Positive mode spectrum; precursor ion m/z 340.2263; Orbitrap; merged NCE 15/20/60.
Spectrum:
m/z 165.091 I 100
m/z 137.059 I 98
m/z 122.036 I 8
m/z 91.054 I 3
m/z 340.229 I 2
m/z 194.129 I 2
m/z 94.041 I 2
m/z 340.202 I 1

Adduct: [M+H]+
Neutral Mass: 339.2198
Precursor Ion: C22H30NO2+
Fragments: 165.091 C10H13O2+, 137.059 C8H9O2+, 122.036 C7H6O2+
Diagnostic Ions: 91.054 = benzyl/tropylium
Formula: C22H29NO2
Groups: methoxy; secondary amine; benzene ring
Smiles: CCOc1ccc(CNCC2(c3ccccc3)CCCC2)cc1OC
